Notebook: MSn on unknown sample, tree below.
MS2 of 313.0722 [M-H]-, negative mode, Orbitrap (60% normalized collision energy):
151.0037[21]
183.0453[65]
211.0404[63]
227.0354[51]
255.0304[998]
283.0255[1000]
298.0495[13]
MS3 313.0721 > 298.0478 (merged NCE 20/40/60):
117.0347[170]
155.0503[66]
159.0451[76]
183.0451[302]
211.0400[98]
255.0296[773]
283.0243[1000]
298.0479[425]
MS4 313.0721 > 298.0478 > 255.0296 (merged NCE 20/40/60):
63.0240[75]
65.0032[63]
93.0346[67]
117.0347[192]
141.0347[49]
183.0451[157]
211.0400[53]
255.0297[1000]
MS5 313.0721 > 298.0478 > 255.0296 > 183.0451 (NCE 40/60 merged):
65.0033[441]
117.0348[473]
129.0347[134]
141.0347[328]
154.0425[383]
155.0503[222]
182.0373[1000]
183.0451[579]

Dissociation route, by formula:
C17H13O6- -(CH3)-> C16H10O6- -(C2H3O)-> C14H7O5-
- Anyone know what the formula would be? C17H14O6
- Compound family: Phenylpropanoids and polyketides > Flavonoids
- Proposed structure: COc1cc(O)c2c(=O)c(OC)c(-c3ccc(O)cc3)oc2c1
- Known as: Kumatakenin
